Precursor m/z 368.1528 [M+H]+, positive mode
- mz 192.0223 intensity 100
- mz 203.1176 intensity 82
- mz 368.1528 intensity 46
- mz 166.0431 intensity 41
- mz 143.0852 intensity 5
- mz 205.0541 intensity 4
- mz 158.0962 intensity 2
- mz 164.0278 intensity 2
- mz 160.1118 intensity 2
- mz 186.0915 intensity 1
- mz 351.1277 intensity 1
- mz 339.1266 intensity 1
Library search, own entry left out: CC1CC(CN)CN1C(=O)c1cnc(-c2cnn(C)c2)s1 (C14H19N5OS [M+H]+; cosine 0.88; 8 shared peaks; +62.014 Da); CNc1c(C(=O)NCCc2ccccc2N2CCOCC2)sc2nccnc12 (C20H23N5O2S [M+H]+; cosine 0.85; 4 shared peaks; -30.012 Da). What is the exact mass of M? 367.1467. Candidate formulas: C13H24Cl2FN7 (+0.3 ppm), C11H22F5N5OS (-2.7 ppm), C19H21N5OS (-3.2 ppm), C19H26FNOS2 (+4.2 ppm); 37 CHNOPSFCl formulas within 5 ppm. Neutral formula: C19H21N5OS. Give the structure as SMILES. Cn1cc(-c2ncc(C(=O)N3CC(CN)C(c4ccccc4)C3)s2)cn1. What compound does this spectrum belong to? 1-[(3R,4R)-1-[2-(1-methyl-1H-pyrazol-4-yl)-1,3-thiazole-5-carbonyl]-4-phenylpyrrolidin-3-yl]methanamine. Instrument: Orbitrap ID-X. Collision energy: NCE 20.
